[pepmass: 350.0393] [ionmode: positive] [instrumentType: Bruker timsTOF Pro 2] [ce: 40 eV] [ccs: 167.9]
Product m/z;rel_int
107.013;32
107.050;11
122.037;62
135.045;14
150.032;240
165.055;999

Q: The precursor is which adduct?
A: [M+H]+
Q: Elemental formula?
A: C16H16BrNO3
Q: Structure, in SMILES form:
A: COc1cccc(OC)c1C(=O)Nc1ccc(Br)cc1C
